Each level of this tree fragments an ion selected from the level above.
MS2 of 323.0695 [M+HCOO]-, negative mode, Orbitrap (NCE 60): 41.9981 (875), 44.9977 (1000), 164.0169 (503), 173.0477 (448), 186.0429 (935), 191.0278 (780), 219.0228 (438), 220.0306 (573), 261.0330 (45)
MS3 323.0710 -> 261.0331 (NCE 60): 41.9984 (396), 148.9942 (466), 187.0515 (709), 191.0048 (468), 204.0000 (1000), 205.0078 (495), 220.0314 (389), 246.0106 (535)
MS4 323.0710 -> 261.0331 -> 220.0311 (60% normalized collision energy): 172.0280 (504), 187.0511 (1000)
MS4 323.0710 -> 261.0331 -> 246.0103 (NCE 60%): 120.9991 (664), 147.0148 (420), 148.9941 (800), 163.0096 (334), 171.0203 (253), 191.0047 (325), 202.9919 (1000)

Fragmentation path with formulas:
C14H15N2O5S- -(C2H6O2)-> C12H9N2O3S- -(C2HO)-> C10H8N2O2S-
C14H15N2O5S- -(C2H6O2)-> C12H9N2O3S- -(CH3)-> C11H6N2O3S-
formula: C13H14N2O3S
smiles: CC1(O)CN(C(=O)c2ccc3c(c2)NC(=O)CS3)C1
